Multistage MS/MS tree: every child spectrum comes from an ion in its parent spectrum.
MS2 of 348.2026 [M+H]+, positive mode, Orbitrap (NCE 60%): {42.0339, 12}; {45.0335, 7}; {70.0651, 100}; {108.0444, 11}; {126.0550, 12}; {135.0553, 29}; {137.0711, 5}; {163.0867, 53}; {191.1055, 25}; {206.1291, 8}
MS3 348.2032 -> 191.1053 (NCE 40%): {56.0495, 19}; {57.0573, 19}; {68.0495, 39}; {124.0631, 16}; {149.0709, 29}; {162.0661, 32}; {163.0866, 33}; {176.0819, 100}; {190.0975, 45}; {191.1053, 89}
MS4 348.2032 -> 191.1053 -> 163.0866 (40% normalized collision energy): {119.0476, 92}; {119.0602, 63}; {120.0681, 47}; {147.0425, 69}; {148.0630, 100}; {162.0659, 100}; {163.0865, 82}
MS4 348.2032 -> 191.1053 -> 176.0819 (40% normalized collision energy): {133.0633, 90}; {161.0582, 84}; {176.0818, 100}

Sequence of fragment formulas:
C17H26N5O3+ -(C7H13N2O2)-> C10H13N3O+ -(CH2N)-> C9H11N2O+
C17H26N5O3+ -(C7H13N2O2)-> C10H13N3O+ -(CH3)-> C9H10N3O+
Question: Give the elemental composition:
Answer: C17H25N5O3
Question: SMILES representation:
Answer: CCOC(C)c1noc(CN2CCN(c3cncc(OC)c3)CC2)n1
